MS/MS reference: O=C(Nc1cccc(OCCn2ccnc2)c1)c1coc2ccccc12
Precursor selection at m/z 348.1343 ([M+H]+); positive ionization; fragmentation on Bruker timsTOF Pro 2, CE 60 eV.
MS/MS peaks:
# Intense [>30%]
145.029 [C9H5O2+]
# Moderate [5-30%]
89.039 [C7H5+],95.061 [C5H7N2+],117.034 [C8H5O+]
# Faint [<5%]
68.038 [C3H4N2+],91.055 [C7H7+],219.068 [C15H9NO+]
